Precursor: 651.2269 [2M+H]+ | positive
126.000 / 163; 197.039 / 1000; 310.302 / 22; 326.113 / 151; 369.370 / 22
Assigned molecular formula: C14H19N3O4S
Identify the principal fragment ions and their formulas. 126.000 C5H4NOS+
Molecular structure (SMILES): Cc1ncsc1C(=O)N(C)CC(=O)N1CCCC(C(=O)O)C1
Which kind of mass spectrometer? Bruker timsTOF Pro 2
Energy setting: 40 eV
Collision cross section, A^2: 245.2
